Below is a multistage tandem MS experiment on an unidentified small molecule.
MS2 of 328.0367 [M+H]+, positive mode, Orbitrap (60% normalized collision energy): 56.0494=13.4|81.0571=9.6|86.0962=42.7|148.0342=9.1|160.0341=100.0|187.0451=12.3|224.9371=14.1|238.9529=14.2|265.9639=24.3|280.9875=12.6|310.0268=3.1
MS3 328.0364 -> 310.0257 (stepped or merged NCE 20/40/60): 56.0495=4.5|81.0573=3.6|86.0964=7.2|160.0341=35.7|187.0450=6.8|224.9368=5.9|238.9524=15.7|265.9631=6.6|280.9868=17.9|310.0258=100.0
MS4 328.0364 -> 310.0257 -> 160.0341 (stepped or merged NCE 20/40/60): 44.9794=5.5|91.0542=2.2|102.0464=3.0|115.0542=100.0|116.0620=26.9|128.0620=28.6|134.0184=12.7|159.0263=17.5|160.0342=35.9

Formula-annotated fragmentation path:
C14H19BrNOS+ -(H2O)-> C14H17BrNS+ -(C4H9BrN)-> C10H8S+
Identify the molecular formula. C14H18BrNOS. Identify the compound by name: 1-(5-bromo-1-benzothien-2-yl)-2-(diethylamino)ethanol. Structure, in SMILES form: CCN(CC)CC(O)c1cc2cc(Br)ccc2s1.
